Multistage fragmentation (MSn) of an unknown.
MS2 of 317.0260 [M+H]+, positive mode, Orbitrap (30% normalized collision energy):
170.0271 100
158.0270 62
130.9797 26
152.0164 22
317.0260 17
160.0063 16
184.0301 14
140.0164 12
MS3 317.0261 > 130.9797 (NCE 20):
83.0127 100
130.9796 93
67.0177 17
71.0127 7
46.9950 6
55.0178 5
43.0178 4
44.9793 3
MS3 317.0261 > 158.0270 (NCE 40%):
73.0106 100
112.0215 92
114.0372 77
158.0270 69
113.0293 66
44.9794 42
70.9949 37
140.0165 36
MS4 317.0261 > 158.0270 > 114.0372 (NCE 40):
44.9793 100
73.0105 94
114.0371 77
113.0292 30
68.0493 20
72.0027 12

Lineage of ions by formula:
C11H13N2O5S2+ -(C7H10N2O2S)-> C4H3O3S+
C11H13N2O5S2+ -(C5H5NO3S)-> C6H8NO2S+ -(CO2)-> C5H8NS+
Write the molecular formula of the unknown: C11H12N2O5S2
Proposed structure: Cc1nc(CCNS(=O)(=O)c2ccoc2)sc1C(=O)O
Known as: 2-[2-(furan-3-sulfonamido)ethyl]-4-methyl-1,3-thiazole-5-carboxylic acid
